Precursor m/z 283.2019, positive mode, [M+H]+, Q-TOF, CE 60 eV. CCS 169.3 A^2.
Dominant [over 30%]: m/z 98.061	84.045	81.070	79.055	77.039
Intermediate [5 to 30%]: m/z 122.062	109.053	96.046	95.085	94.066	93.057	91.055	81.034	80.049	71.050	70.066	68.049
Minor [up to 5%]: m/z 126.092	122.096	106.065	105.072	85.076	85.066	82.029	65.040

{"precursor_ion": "C15H27N2O3+", "formula": "C15H26N2O3", "rdbe": "4", "smiles": "C1(O)(CNC2CCC(=O)NC2C2CCCO2)CCCC1"}
